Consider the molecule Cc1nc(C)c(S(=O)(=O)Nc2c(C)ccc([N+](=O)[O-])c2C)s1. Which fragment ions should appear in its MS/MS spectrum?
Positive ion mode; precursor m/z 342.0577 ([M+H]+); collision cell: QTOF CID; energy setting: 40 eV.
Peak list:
70.995 [5]
72.003 [13]
94.066 [4] C6H8N+
107.074 [5] C7H9N+
113.030 [100] C5H7NS+
115.026 [4]
121.077 [4] C7H9N2+
149.072 [6] C8H9N2O+
178.000 [8] C5H8NO2S2+
CCS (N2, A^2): 171.2
